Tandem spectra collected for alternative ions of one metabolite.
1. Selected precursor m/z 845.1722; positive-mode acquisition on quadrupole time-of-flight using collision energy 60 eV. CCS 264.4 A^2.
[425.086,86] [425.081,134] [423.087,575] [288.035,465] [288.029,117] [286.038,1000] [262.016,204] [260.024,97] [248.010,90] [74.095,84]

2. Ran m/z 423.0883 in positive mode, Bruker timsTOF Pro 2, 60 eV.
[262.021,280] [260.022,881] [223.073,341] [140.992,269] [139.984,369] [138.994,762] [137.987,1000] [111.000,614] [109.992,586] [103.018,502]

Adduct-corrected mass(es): 422.0825 from 845.1722 as [2M+H]+; 422.0810 from 423.0883 as [M+H]+.
Formula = C18H19ClN4O4S
Fragments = from the [M+H]+ precursor, 138.994 C7H4ClO+, 111.000 C6H4Cl+, 103.018 C7H3O+
Name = 4-chloro-3-(diethylsulfamoyl)-N-(2-oxo-2,3-dihydro-1H-1,3-benzodiazol-5-yl)benzamide
Smiles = CCN(CC)S(=O)(=O)c1cc(C(=O)Nc2ccc3[nH]c(=O)[nH]c3c2)ccc1Cl
